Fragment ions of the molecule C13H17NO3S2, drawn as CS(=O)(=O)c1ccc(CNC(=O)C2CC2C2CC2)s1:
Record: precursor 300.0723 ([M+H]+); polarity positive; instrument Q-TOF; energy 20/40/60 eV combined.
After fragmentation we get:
major, over 30%: 113.0062, 174.9889 [C6H7O2S2+]
moderate, 5 to 30%: 81.0703 [C6H9+], 85.0109 [C4H5S+], 109.0655 [C7H9O+], 220.0798 [C12H14NOS+], 300.0727 [C13H18NO3S2+]
minor, up to 5%: 79.0546 [C6H7+], 84.0029 [C4H4S+], 111.9977, 112.0219 [C5H6NS+]
